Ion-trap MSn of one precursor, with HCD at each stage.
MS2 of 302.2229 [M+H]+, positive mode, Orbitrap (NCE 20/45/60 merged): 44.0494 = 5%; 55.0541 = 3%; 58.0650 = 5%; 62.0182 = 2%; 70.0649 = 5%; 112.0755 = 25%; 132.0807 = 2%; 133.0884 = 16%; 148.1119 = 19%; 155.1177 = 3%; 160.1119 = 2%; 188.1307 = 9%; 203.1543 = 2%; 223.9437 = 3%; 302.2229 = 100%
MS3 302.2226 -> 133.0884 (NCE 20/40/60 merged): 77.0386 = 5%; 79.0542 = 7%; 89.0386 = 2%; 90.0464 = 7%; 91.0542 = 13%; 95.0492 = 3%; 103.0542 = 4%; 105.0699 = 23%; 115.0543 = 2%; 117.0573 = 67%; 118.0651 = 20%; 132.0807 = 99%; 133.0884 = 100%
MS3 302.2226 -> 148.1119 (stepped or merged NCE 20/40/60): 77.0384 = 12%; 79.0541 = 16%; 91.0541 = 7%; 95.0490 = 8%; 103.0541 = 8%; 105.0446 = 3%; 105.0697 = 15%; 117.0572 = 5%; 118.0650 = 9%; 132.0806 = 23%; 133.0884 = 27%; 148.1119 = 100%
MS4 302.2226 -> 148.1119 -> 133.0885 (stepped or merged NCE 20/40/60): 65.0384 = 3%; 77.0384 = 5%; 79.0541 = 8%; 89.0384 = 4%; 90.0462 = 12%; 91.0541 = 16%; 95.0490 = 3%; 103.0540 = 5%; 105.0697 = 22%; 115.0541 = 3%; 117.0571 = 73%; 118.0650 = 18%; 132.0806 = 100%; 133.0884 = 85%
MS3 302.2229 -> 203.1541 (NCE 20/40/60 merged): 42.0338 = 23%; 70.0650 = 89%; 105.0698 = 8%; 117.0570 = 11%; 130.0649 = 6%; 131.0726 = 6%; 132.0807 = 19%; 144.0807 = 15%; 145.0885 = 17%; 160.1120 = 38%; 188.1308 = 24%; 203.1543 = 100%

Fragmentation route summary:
C18H28N3O+ -(C9H17N2O)-> C9H11N+
C18H28N3O+ -(C8H14N2O)-> C10H14N+ -(CH3)-> C9H11N+
C18H28N3O+ -(C5H9NO)-> C13H19N2+
Question: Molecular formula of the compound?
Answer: C18H27N3O
Question: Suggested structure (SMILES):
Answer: Cc1cccc(N2CCN(CC3CC(=O)N(C)C3)CC2)c1C
Question: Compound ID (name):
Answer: 4-{[4-(2,3-dimethylphenyl)piperazin-1-yl]methyl}-1-methylpyrrolidin-2-one
